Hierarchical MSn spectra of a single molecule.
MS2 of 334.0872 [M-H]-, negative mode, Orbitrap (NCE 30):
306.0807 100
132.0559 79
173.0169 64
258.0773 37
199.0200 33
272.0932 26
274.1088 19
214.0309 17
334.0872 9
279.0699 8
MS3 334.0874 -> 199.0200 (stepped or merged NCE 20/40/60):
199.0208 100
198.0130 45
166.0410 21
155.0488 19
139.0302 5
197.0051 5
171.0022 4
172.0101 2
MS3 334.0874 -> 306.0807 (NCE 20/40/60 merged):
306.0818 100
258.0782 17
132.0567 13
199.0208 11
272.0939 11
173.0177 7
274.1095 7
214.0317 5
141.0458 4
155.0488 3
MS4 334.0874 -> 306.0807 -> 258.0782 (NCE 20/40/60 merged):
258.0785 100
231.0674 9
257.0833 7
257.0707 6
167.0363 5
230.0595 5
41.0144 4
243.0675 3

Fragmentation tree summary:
C16H12N7S- -(N2)-> C16H12N5S- -(CH4S)-> C15H8N5-
- Empirical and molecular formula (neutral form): C16H13N7S
- Resolved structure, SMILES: Cc1cccnc1Nc1nc(-c2cccc(-n3cnnn3)c2)cs1
